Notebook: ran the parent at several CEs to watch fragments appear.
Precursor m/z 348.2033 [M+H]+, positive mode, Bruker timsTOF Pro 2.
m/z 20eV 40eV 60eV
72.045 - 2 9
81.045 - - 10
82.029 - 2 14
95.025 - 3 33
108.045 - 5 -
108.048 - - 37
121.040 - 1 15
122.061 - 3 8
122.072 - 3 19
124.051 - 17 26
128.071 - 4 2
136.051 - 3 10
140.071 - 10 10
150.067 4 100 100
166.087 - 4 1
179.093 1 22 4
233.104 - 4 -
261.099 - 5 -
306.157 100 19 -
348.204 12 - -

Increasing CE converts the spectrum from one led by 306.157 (C14H20N5O3+) to one led by 150.067 (C7H8N3O+).
1. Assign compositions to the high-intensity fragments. 306.157 C14H20N5O3+, 179.093 C8H11N4O+, 150.067 C7H8N3O+, 124.051 C5H6N3O+, 122.072 C6H8N3+, 121.040 C6H5N2O+, 95.025 C4H3N2O+, 82.029 C4H4NO+
2. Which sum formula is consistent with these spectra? C17H25N5O3
3. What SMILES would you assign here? CC(C)Oc1ccnc(N2CC(N3CC(C(=O)N(C)C)CC3=O)C2)n1
